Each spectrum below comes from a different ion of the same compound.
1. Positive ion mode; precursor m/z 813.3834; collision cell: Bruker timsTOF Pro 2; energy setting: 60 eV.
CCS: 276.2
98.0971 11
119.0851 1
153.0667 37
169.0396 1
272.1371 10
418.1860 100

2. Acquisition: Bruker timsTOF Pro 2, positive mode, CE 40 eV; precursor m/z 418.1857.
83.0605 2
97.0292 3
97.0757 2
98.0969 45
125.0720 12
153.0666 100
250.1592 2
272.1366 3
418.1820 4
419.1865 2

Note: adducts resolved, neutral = 395.1971 from 813.3834 as [2M+Na]+; 395.1965 from 418.1857 as [M+Na]+.
Formula	C21H25N5O3
Fragments	from the [2M+Na]+ precursor, 418.1860 C21H25N5NaO3+, 272.1371 C13H19N3NaO2+, 98.0971 C6H12N+
Smiles	Cc1noc(CCCC(=O)N2CCCCCC2c2noc(-c3ccccc3)n2)n1
